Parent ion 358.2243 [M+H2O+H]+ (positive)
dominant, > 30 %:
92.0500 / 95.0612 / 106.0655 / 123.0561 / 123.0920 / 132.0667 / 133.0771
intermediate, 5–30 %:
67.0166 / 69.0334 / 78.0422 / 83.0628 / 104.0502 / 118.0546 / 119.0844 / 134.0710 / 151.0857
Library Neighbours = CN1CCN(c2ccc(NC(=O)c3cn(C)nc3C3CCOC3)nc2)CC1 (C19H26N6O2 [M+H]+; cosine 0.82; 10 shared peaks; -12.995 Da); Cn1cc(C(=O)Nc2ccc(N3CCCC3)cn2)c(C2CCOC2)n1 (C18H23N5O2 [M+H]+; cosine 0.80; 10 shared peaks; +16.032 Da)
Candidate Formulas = C19H25N5O (+1.6 ppm), C15H33NO5S (-4.4 ppm), C16H29N5OS (-8.3 ppm); 22 CHNOPSFCl formulas within 10 ppm
Formula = C19H25N5O
Precursor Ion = C19H28N5O2+
Smiles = CC(Cn1cncn1)NC(=O)N(C1CC1)C1CCCc2ccccc21
Instrument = Bruker timsTOF Pro 2
Collision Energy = 60 eV
Ccs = 193.7
